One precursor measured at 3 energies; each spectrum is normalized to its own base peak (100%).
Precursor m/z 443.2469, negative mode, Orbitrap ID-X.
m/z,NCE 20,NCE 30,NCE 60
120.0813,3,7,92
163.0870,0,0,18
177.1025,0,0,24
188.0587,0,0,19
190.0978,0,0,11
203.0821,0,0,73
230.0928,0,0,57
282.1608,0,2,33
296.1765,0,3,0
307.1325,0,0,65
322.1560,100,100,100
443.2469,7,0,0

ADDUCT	[M-H]-
FRAGMENTS	322.1560 C19H20N3O2-, 307.1325 C18H17N3O2-, 282.1608 C17H20N3O-, 230.0928 C12H12N3O2-, 203.0821 C11H11N2O2-, 190.0978 C10H12N3O-, 188.0587 C10H8N2O2-, 177.1025 C10H13N2O-
FORMULA	C27H32N4O2
SMILES	Cc1ccc(NC(=O)Cn2c(C(C)C)nc3c(c2=O)CN(Cc2ccccc2)CC3)cc1C
